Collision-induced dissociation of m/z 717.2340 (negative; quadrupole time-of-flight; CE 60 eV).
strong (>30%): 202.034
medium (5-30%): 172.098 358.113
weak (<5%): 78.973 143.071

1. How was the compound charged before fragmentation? [2M-H]-
2. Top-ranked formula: C16H22FNO5S
3. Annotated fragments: 358.113 C16H21FNO5S-; 202.034 C8H9FNO2S-; 78.973 HNO2S-
4. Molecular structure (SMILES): c1c(CS(=O)(=O)NCC(C(=O)O)C2CCOCC2)ccc(C)c1F
5. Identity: 3-[(3-fluoro-4-methylphenyl)methanesulfonamido]-2-(oxan-4-yl)propanoic acid
